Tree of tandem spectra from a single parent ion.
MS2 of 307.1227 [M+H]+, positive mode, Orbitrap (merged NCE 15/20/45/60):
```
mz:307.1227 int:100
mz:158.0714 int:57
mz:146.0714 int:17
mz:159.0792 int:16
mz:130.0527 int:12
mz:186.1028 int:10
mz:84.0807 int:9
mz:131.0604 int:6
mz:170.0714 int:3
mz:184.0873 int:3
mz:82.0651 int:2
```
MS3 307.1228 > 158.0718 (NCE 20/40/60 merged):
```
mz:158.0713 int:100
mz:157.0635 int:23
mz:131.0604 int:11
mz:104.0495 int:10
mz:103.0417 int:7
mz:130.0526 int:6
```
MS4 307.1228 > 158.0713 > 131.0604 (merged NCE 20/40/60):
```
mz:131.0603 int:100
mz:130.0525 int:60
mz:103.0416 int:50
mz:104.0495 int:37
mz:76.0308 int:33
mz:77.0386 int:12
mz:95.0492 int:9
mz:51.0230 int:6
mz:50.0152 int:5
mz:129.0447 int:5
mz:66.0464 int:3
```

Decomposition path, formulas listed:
C14H19N4O2S+ -(C5H11NO2S)-> C9H8N3+ -(CHN)-> C8H7N2+
Question: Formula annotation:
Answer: C14H18N4O2S
Question: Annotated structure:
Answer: CS(=O)(=O)N1CCC(CNc2ncnc3ccccc23)C1
